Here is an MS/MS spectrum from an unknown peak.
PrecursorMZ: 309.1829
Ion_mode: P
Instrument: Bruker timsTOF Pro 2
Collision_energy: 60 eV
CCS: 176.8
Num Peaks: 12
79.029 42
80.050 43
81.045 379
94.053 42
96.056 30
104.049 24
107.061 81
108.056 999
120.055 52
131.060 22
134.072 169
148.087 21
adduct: [M+H]+
fragments: 134.072 C7H8N3+; 120.055 C6H6N3+; 108.056 C5H6N3+; 107.061 C6H7N2+; 96.056 C4H6N3+; 81.045 C4H5N2+; 80.050 C5H6N+; 79.029 C4H3N2+
formula: C17H20N6
rdbe: 11
smiles: Cc1cc(C)c(C#N)c(NC2CCN(c3cccnn3)CC2)n1
